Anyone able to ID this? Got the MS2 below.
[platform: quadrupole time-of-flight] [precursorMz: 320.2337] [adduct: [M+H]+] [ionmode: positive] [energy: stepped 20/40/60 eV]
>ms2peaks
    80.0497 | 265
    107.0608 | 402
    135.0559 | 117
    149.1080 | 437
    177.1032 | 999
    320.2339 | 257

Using [M+H]+, the arithmetic 320.2337 - 1.0073 gives 319.2264 Da for M.
11 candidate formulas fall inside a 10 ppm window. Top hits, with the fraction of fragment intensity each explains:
C18H29N3O2 +1.4 ppm, 100%
C13H30ClN7 +4.1 ppm, 45%
C14H25N9 +9.8 ppm, 50%
Result: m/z 177.1032 explained (C10H13N2O+, C18H29N3O2); not explained (C14H25N9).
On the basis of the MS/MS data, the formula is C18H29N3O2 (+1.4 ppm; 6 rings and double bonds).
Formulas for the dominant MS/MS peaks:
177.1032 C10H13N2O+, loss of C8H17NO
149.1080 C9H13N2+, loss of C9H17NO2
135.0559 C7H7N2O+, loss of C11H23NO
107.0608 C6H7N2+, loss of C12H23NO2
80.0497 C5H6N+, loss of C13H24N2O2
Formula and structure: C18H29N3O2; CCCn1ncc(C(=O)NCC2CCCC(C)(C)O2)c1C1CC1
